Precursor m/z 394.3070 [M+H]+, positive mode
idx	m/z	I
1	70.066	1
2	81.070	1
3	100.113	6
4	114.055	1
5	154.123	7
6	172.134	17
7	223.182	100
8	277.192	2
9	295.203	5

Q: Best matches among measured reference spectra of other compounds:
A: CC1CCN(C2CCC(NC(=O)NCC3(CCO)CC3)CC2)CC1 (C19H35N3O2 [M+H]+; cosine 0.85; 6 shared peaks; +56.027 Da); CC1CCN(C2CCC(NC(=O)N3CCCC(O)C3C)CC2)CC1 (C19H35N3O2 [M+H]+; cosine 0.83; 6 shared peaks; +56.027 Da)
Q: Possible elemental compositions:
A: C22H39N3O3 (+1.5 ppm), C19H43N3O3S (-7.1 ppm), C19H41ClFN5 (-9.5 ppm); 19 CHNOPSFCl formulas within 10 ppm
Q: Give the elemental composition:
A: C22H39N3O3
Q: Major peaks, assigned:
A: 295.203 C16H27N2O3+, 223.182 C13H23N2O+, 172.134 C9H18NO2+, 154.123 C9H16NO+, 100.113 C6H14N+
Q: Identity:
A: 2-(4-hydroxyoxan-3-yl)-N-[4-(4-methylpiperidin-1-yl)cyclohexyl]pyrrolidine-1-carboxamide
Q: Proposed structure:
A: C1(C2COCCC2O)CCCN1C(=O)NC1CCC(N2CCC(C)CC2)CC1
Q: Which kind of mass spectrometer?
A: Bruker timsTOF Pro 2
Q: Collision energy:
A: 40 eV
Q: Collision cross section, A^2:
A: 196.0
